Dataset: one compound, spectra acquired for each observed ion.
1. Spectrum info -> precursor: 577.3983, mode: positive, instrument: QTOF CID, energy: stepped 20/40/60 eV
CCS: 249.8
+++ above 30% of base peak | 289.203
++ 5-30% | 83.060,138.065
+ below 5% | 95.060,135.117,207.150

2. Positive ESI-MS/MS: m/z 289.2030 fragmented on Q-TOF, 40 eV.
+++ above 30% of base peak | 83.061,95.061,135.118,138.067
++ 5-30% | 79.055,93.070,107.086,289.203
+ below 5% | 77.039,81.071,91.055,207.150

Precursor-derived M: 288.1955 from 577.3983 as [2M+H]+; 288.1957 from 289.2030 as [M+H]+.
1. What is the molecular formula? C16H24N4O
2. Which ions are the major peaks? from the [M+H]+ precursor, 138.067 C6H8N3O+; 135.118 C10H15+; 95.061 C5H7N2+; 93.070 C7H9+; 83.061 C4H7N2+
3. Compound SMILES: Cn1cc(CNC(=O)NC23CC4CC(CC(C4)C2)C3)cn1
4. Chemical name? 1-(adamantan-1-yl)-3-[(1-methyl-1H-pyrazol-4-yl)methyl]urea
